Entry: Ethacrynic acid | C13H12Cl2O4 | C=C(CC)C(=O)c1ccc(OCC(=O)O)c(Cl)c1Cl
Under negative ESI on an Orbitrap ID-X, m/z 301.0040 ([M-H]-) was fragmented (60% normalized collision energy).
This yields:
peak_mz|INTENSITY|Ion
41.003|27|C2HO-
67.018|73|C4H3O-
69.034|1000|C4H5O-
143.049|39|
156.021|62|
159.948|47|C6H2Cl2O-
160.956|83|C6H3Cl2O-
164.003|49|C9H5ClO-
171.044|120|C11H7O2-
186.971|38|C8H5Cl2O-
191.998|887|C10H5ClO2-
207.021|282|C11H8ClO2-
212.951|23|C9H3Cl2O2-
226.966|95|C10H5Cl2O2-
242.998|255|C11H9Cl2O2-
